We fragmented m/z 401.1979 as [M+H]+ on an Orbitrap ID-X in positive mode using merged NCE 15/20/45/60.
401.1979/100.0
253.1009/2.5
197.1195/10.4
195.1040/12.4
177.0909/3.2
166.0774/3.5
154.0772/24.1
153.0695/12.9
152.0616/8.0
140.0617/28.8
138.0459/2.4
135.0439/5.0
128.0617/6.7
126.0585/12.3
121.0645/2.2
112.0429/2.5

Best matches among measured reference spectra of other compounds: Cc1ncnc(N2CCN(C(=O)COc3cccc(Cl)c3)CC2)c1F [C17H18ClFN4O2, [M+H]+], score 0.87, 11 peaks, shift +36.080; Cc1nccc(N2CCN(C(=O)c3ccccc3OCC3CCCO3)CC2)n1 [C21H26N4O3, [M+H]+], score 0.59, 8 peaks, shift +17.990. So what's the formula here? C21H25FN4O3. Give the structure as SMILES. Cc1ncnc(N2CCN(C(=O)COc3cccc4c3OC(C)(C)C4)CC2)c1F.
